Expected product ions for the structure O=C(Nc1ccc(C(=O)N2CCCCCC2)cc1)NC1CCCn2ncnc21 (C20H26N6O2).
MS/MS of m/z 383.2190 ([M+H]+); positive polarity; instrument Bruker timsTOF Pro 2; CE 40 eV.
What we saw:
<mz_values>120.0450 122.0719 139.0986 146.0244 165.0782 219.1503 245.1289</mz_values>
<intensity_values>13 100 29 3 4 9 4</intensity_values>
<label>"C7H6NO+" "C6H8N3+" "C6H11N4+" "C8H4NO2+" "C7H9N4O+" "C13H19N2O+" "C14H17N2O2+"</label>
CCS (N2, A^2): 204.4
